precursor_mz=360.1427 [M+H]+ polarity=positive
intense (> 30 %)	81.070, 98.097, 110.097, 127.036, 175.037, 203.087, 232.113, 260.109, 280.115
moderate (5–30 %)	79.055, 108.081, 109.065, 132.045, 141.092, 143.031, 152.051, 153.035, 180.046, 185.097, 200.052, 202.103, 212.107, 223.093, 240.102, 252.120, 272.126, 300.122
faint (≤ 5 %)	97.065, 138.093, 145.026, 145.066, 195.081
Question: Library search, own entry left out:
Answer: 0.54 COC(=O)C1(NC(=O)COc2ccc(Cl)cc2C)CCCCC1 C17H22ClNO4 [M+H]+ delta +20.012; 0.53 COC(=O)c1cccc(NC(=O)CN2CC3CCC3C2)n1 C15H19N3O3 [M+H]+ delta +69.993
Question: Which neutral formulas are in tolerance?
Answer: C14H30ClNO3S2 (-0.4 ppm), C17H20F3NO4 (+2.7 ppm), C18H21F4NS (+6.5 ppm), C14H22ClF4N3O (-9.3 ppm); 71 CHNOPSFCl formulas within 10 ppm
Question: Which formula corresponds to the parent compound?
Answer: C17H20F3NO4
Question: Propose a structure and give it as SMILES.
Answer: COC(=O)C1(NC(=O)COc2ccccc2C(F)(F)F)CCCCC1
Question: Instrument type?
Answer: Bruker timsTOF Pro 2
Question: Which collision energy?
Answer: 40 eV
Question: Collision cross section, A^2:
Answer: 174.1
